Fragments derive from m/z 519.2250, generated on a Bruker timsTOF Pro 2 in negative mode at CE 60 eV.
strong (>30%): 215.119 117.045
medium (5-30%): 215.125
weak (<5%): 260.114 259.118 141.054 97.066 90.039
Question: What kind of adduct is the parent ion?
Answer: [2M-H]-
Question: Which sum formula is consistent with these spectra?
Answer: C14H16N2O3
Question: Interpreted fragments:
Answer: 215.119 C13H15N2O-, 141.054 C7H9O3-, 117.045 C7H5N2-, 97.066 C6H9O-
Question: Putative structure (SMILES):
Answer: C(C)(C)(CC(=O)O)CC(=O)Nc1cccc(C#N)c1
